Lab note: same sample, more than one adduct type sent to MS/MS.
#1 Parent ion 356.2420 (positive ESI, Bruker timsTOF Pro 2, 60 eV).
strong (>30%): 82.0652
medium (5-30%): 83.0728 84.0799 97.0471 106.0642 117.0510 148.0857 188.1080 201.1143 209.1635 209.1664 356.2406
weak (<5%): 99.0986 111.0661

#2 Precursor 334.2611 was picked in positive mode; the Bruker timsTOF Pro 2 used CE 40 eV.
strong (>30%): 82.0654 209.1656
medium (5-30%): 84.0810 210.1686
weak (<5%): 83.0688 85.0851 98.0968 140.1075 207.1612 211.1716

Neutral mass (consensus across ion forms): 333.2528 from 356.2420 as [M+Na]+, 333.2538 from 334.2611 as [M+H]+
Formula	C18H31N5O
Fragments	from the [M+Na]+ precursor, 201.1143 C11H13N4+; 148.0857 C6H11N3Na+; 84.0799 C5H10N+; 83.0728 C5H9N+; 82.0652 C5H8N+
Smiles	CC(C)Cn1cnnc1C1CCCN1CC(=O)N1CCCCC1C
